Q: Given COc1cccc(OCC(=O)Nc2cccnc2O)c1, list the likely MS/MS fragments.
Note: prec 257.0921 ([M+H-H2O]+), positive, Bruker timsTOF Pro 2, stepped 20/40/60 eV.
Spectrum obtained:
abundant [> 30 %] at m/z 137.0600	257.0914.
less abundant [5–30 %] at m/z 77.0380	79.0548	109.0617	109.0655.
low abundance [≤ 5 %] at m/z 81.0687	94.0405	107.0477	214.0776.
CCS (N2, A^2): 154.5
